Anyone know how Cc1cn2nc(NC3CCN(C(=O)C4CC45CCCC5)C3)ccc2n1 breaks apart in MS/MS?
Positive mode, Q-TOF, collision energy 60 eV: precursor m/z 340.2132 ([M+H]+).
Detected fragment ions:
[149.0827, 100];
[134.0719, 42];
[175.0982, 32];
[148.0768, 17];
[218.1403, 14];
[173.0827, 14];
[132.0562, 14];
[121.0639, 12]
